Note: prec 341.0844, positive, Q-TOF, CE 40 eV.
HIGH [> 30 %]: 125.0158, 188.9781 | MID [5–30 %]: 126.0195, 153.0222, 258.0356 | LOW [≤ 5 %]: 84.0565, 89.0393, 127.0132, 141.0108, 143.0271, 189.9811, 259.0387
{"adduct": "[M+H]+", "candidate_formulas": "C14H17ClN4O2S (+3.1 ppm), C14H16F4O3S (+4.4 ppm), C15H16O9 (-6.8 ppm), C17H19ClFO2P (-7.1 ppm), C13H16ClF3N2O3 (-8.9 ppm); 103 CHNOPSFCl formulas within 10 ppm", "formula": "C14H17ClN4O2S", "diagnostic_ions": "125.0158 = chlorobenzyl", "rdbe": "8", "groups": "sulfonamide; benzene ring; pyrrolidine; aryl chloride", "smiles": "Clc1ccc(S(=O)(=O)N2CCCC2c2nncn2C)c(C)c1"}
